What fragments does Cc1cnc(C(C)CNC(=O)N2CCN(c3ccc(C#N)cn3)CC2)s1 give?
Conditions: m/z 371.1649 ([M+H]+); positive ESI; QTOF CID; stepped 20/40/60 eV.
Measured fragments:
|MZ|rel_int|label|
|---|---|---|
|183.0601|100|C8H11N2OS+|
|140.0539|35|C7H10NS+|
|189.1145|7|C10H13N4+|
|127.0459|6|C6H9NS+|
|146.0723|5|C8H8N3+|
|126.0381|4|C6H8NS+|
|112.0223|4|C5H6NS+|
|371.1660|3|C18H23N6OS+|
CCS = 181.8
